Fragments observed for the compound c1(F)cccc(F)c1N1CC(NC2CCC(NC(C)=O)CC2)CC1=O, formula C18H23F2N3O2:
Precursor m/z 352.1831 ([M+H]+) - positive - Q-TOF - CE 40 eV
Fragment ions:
77.039(22) <C6H5+>, 79.055(190), 81.070(999) <C6H9+>
98.097(525) <C6H12N+>, 140.107(699) <C8H14NO+>, 154.047(119) <C8H6F2N+>
171.073(301) <C8H9F2N2+>, 196.057(139) <C10H8F2NO+>, 213.084(41) <C10H11F2N2O+>
CCS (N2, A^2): 190.2
